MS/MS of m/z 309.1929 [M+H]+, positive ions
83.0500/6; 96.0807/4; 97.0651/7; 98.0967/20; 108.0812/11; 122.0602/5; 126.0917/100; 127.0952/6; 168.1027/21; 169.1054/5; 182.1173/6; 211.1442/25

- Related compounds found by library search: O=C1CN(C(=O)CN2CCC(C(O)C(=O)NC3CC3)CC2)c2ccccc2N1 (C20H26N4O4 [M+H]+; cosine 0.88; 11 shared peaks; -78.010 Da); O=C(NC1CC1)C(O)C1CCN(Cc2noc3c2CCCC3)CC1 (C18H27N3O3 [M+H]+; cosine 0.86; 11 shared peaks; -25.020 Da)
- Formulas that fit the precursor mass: C12H25FN4O4 (-1.2 ppm), C15H24N4O3 (+2.5 ppm), C15H32O2S2 (+4.1 ppm), C12H28N4O3S (-8.4 ppm), C10H22F2N8O (-9.2 ppm); 14 CHNOPSFCl formulas within 10 ppm
- Predicted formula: C15H24N4O3
- Assigned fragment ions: 211.1442 C11H19N2O2+; 168.1027 C9H14NO2+; 126.0917 C7H12NO+
- What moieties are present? amide, alcohol, tertiary amine, piperidine
- Proposed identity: N-cyclopropyl-2-{1-[(5-ethyl-1,2,4-oxadiazol-3-yl)methyl]piperidin-4-yl}-2-hydroxyacetamide
- Proposed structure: CCc1nc(CN2CCC(C(O)C(=O)NC3CC3)CC2)no1
- MS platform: Bruker timsTOF Pro 2
- Which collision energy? 40 eV
- CCS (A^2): 175.3
